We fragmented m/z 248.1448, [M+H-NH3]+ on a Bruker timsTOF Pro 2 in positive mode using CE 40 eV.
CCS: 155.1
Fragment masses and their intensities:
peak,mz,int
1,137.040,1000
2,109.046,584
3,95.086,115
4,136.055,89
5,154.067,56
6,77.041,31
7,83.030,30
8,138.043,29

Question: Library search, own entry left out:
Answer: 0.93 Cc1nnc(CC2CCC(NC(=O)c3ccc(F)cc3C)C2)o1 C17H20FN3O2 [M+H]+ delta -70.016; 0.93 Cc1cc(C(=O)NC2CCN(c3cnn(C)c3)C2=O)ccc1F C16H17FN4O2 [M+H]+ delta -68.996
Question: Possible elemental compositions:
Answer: C15H21FN2O (+1.1 ppm), C18H20N2 (+5.4 ppm), C10H24N4O2S (+7.9 ppm); 9 CHNOPSFCl formulas within 10 ppm
Question: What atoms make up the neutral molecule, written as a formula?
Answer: C15H21FN2O
Question: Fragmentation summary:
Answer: 137.040 C8H6FO+; 109.046 C7H6F+; 95.086 C7H11+
Question: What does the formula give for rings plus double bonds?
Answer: 6
Question: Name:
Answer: N-(2-amino-1-cyclopentylethyl)-4-fluoro-2-methylbenzamide
Question: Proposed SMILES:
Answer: C1CCC(C(CN)NC(=O)c2ccc(F)cc2C)C1
